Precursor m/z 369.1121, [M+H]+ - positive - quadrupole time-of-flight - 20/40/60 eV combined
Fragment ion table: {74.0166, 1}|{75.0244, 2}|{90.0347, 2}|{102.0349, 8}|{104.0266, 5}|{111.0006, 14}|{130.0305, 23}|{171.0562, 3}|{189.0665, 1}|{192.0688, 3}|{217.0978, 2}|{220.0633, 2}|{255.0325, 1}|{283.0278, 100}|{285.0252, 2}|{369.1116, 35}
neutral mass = 368.1040
precursor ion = C19H18ClN4O2+
fragments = 283.0278 C15H8ClN2O2+; 130.0305 C8H4NO+; 111.0006 C6H4Cl+; 102.0349 C7H4N+
formula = C19H17ClN4O2
rdbe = 13
groups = amide; primary amine; benzene ring; pyrrolidine; aryl chloride
smiles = NC1CCN(C(=O)c2ccccc2-c2nc(-c3cccc(Cl)c3)no2)C1
